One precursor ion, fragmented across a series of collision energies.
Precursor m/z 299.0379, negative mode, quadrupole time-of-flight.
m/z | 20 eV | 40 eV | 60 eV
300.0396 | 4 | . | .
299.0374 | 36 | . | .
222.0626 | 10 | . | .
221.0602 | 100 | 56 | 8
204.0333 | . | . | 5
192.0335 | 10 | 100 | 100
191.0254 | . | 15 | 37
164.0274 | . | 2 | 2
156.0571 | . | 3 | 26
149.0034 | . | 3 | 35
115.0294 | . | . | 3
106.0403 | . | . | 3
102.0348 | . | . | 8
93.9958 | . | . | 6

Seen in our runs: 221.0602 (C10H10ClN4-) tops the low-energy scan, 192.0335 (C9H7ClN3-) tops the high-energy scan.
How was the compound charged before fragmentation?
[M-H]-
So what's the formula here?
C11H13ClN4O2S
Give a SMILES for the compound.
CS(=O)(=O)NCCc1nc(-c2ccc(Cl)cc2)n[nH]1
